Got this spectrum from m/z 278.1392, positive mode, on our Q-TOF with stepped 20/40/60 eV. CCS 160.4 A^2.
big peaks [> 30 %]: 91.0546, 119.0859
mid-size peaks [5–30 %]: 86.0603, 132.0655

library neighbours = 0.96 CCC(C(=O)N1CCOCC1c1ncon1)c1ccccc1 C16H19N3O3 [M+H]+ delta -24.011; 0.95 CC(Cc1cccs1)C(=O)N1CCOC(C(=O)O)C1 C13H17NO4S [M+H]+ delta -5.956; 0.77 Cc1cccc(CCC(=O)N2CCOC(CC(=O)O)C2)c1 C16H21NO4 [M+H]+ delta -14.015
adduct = [M+H]+
candidate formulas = C15H19NO4 (+1.9 ppm), C12H20FNO5 (-2.3 ppm), C13H21F2NOS (+2.6 ppm), C16H15N5 (-3.0 ppm), C15H20ClN3 (-9.6 ppm); 15 CHNOPSFCl formulas within 10 ppm
formula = C15H19NO4
fragments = 132.0655 C5H10NO3+, 119.0859 C9H11+, 91.0546 C7H7+, 86.0603 C4H8NO+
smiles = CCC(C(=O)N1CCOCC1C(=O)O)c1ccccc1
